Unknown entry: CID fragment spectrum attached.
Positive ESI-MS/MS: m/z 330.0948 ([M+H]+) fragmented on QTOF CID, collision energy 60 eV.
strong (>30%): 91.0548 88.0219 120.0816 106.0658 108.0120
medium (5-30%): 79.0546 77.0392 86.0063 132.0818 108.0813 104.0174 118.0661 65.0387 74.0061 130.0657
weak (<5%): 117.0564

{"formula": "C13H19N3O3S2", "smiles": "Cc1cccc(NC(=O)C2CSCN2S(=O)(=O)N(C)C)c1"}
